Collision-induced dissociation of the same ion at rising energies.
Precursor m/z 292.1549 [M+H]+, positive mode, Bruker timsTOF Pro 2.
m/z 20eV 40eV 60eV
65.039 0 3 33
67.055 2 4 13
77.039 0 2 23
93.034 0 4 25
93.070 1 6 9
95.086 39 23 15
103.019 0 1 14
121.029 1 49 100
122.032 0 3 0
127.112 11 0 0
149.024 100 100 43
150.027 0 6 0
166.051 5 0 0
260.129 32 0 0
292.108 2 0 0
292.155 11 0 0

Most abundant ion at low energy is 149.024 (C8H5O3+); at high energy it is 121.029 (C7H5O2+).
Question: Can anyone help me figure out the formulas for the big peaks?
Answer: 260.129 C15H18NO3+, 149.024 C8H5O3+, 127.112 C8H15O+, 121.029 C7H5O2+, 103.019 C7H3O+, 95.086 C7H11+, 93.034 C6H5O+, 77.039 C6H5+
Question: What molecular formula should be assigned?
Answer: C16H21NO4
Question: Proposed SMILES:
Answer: COC1C(C)C(NC(=O)c2cccc(C(=O)O)c2)C1(C)C
